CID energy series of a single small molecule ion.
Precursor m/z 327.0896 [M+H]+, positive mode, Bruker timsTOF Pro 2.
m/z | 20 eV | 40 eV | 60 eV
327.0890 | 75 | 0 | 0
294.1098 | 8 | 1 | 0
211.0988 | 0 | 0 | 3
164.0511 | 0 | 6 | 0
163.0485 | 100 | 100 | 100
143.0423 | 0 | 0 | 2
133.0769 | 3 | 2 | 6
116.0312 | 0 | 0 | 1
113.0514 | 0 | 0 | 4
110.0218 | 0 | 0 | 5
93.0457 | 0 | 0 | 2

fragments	163.0485 C6H6F3N2+
formula	C14H13F3N4S
smiles	Cc1ccc2[nH]c(SCc3nccn3CC(F)(F)F)nc2c1
